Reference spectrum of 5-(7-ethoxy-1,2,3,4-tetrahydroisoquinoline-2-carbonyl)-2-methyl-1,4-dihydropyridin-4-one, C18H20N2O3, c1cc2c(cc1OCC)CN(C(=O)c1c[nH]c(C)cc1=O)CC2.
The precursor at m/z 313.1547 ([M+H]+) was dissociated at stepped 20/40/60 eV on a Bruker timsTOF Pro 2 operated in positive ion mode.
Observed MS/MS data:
80.0495 11 C5H6N+
92.0497 13 C6H6N+
105.0702 11 C8H9+
108.0449 8 C6H6NO+
121.0653 26 C8H9O+
133.0654 11 C9H9O+
135.0790 4
136.0399 80 C7H6NO2+
149.0961 26 C10H13O+
161.0969 3 C11H13O+
178.1236 100 C11H16NO+
313.1555 59 C18H21N2O3+
